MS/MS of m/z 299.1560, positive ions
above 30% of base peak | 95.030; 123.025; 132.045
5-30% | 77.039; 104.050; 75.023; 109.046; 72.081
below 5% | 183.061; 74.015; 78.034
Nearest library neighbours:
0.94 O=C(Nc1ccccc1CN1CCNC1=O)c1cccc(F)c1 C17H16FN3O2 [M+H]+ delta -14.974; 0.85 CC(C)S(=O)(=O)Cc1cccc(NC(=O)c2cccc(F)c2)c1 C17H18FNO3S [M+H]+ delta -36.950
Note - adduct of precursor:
[M+H]+
Top-ranked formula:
C18H19FN2O
What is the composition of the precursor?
C18H20FN2O+
Are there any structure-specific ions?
109.046 = fluorobenzyl; 77.039 = phenyl
Q: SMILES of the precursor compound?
O=C(Nc1ccccc1CN1CCCC1)c1cccc(F)c1
Annotated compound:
3-fluoro-N-{2-[(pyrrolidin-1-yl)methyl]phenyl}benzamide
Instrument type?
Bruker timsTOF Pro 2
CE:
60 eV
Collision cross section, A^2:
169.7
